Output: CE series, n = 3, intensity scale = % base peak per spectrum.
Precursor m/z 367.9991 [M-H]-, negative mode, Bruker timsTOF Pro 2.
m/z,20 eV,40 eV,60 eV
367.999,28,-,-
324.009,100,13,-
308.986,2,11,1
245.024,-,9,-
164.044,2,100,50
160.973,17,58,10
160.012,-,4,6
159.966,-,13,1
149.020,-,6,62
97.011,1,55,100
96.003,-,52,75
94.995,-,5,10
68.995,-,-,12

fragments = 324.009 C10H9F3N3O2S2-, 164.044 C5H5F3N3-, 160.973 C5H5O2S2-, 68.995 CF3-
formula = C11H10F3N3O4S2
smiles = Cc1sc(C(=O)O)cc1S(=O)(=O)Nc1cn(C)nc1C(F)(F)F
